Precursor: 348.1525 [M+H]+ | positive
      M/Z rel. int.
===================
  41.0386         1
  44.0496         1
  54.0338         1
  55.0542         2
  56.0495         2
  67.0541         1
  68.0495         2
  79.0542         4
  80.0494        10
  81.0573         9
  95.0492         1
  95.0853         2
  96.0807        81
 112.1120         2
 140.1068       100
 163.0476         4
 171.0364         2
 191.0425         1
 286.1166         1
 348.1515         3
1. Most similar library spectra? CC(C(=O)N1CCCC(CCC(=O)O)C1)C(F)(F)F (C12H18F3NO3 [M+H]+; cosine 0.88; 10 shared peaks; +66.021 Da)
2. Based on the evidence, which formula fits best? C15H20F3N3O3
3. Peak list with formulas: 163.0476 C6H6F3N2+; 140.1068 C8H14NO+; 96.0807 C6H10N+; 81.0573 C5H7N+; 80.0494 C5H6N+; 79.0542 C6H7+
4. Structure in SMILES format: Cn1nc(C(F)(F)F)cc1CC(=O)N1CCCC(CCC(=O)O)C1
5. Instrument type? Orbitrap ID-X, MSn scans merged into one pseudo-MS2
6. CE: merged NCE 20/30/40/60
